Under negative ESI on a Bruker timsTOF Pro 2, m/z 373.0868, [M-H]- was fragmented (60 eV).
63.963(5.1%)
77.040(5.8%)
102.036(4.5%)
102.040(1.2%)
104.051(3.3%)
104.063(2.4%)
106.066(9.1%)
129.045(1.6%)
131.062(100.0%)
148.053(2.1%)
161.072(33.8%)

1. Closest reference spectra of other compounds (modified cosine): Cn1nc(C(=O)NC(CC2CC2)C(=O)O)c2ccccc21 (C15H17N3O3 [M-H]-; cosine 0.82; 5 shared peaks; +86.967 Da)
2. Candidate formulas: C18H18N2O5S (+1.2 ppm), C16H20F2N2O2S2 (+1.7 ppm), C14H12ClFN10 (+5.8 ppm), C15H28Cl2O2S2 (+8.8 ppm); 149 CHNOPSFCl formulas within 10 ppm
3. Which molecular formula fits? C18H18N2O5S
4. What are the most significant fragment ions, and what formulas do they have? 161.072 C9H9N2O-; 131.062 C8H7N2-; 106.066 C7H8N-; 77.040 C6H5-; 63.963 O2S-
5. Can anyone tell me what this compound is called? 3,4-dimethyl-5-[(4-methyl-3-oxo-1,2,3,4-tetrahydroquinoxalin-1-yl)sulfonyl]benzoic acid
6. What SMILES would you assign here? Cc1cc(C(=O)O)cc(S(=O)(=O)N2CC(=O)N(C)c3ccccc32)c1C
